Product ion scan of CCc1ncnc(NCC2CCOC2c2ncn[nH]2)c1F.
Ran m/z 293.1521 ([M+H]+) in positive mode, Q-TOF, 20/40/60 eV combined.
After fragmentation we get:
82.041 3
83.050 6 C5H7O+
95.061 2
96.020 3 C3H2N3O+
98.036 5 C3H4N3O+
100.044 3
122.072 16 C6H8N3+
124.087 3 C6H10N3+
127.055 22
134.072 5 C7H8N3+
139.055 3
140.082 12 C6H10N3O+
142.078 54 C6H9FN3+
152.082 40 C7H10N3O+
154.078 25 C7H9FN3+
293.153 100 C13H18FN6O+
Ion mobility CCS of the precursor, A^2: 167.4
